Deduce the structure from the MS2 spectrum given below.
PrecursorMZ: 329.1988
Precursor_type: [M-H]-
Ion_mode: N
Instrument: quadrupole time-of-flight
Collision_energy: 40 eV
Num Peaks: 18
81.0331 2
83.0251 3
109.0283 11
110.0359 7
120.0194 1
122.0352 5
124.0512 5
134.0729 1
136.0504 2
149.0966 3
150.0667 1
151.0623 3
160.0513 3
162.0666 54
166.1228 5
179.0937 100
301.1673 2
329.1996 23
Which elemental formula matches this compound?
C18H26N4O2
Predicted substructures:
amide; aniline nitrogen; pyrrolidine
Give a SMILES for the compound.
CC(C)=CC1C(C(=O)NC2CCN(c3ncc[nH]c3=O)C2)C1(C)C
